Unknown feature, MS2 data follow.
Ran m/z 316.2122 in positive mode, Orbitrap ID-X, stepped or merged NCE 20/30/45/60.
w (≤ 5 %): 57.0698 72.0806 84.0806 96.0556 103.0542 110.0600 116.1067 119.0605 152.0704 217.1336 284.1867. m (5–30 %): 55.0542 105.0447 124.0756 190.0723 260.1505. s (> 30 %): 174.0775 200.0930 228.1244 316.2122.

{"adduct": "[M+H]+", "formula": "C17H25N5O", "smiles": "COC1CCN(c2nnc(-c3ccccn3)n2CC(C)C)CC1"}
